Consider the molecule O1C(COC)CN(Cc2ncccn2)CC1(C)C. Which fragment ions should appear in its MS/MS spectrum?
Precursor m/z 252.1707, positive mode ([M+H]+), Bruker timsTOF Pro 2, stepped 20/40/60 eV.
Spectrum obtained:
252.1710 (100), 180.1142 (37), 148.0877 (27), 122.0722 (63), 121.0769 (4), 94.0542 (25), 93.0455 (8), 84.0817 (19)
Ion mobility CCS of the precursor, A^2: 157.2
